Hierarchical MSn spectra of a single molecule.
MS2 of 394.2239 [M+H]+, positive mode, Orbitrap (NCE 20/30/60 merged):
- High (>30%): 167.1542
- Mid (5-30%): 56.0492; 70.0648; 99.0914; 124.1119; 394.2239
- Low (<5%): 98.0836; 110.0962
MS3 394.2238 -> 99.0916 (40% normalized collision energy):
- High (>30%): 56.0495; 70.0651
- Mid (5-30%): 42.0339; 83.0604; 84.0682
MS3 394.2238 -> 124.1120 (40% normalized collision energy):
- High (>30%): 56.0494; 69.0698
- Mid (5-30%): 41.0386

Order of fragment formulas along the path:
C22H28N5O2+ -(C17H17N3O2)-> C5H11N2+
C22H28N5O2+ -(C14H14N4O2)-> C8H14N+
{"formula": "C22H27N5O2", "smiles": "Cc1onc(-c2ccccc2)c1-c1nnc(CN2CCN(C3CCCC3)CC2)o1", "name": "1-cyclopentyl-4-{[5-(5-methyl-3-phenyl-1,2-oxazol-4-yl)-1,3,4-oxadiazol-2-yl]methyl}piperazine"}
